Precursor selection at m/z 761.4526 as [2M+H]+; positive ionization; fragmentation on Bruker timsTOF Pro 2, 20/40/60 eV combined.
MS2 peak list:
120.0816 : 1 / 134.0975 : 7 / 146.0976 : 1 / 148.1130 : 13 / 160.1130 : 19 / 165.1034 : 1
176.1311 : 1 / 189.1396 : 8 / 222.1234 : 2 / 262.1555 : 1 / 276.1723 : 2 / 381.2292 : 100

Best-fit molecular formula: C22H28N4O2. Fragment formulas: 381.2292 C22H29N4O2+; 160.1130 C11H14N+; 148.1130 C10H14N+. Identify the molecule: 3-[2-(1,3-dimethyl-2,3,4,5-tetrahydro-1H-1,4-benzodiazepin-4-yl)acetamido]-N,N-dimethylbenzamide. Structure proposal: c1c(NC(=O)CN2Cc3ccccc3N(C)CC2C)cccc1C(=O)N(C)C.
